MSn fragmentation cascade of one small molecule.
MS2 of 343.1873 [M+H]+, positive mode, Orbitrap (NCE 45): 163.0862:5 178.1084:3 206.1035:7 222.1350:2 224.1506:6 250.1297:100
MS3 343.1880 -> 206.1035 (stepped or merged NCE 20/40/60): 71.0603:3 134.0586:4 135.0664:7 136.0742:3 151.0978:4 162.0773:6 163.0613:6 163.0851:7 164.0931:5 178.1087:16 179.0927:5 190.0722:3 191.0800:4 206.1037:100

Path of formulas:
C17H23N6O2+ -(C8H11NO)-> C9H12N5O+
Formula: C17H22N6O2
Smiles: CN(C)c1nc(N2CCOCC2)ncc1NC(=O)Nc1ccccc1
